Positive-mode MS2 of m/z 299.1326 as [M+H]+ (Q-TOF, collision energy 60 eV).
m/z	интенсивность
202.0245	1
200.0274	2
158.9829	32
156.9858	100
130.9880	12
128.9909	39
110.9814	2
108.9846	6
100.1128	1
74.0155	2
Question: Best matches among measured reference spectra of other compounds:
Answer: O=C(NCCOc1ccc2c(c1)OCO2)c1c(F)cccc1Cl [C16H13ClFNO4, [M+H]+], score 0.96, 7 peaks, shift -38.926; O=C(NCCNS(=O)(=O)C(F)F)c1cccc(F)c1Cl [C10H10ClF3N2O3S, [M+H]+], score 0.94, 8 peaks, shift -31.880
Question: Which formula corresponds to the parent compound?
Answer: C15H20ClFN2O
Question: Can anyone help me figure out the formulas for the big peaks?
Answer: 156.9858 C7H3ClFO+, 128.9909 C6H3ClF+
Question: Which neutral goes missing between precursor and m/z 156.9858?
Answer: C8H18N2
Question: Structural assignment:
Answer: CC1CCN(CCNC(=O)c2ccc(Cl)cc2F)CC1
